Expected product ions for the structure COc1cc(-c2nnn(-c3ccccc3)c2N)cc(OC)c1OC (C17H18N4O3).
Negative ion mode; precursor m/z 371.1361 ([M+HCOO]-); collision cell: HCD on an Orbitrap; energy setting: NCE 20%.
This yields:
major, above 30% of base peak: 325.131 [C17H17N4O3-] | moderate, 5-30%: 44.998	117.045	310.107
